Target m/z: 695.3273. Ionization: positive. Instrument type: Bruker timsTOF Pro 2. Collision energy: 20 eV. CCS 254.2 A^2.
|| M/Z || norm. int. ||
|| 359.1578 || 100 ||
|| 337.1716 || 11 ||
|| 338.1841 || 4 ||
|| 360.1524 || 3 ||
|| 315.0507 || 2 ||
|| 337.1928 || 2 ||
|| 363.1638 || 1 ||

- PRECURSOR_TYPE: [2M+Na]+
- What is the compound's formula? C18H20N6O
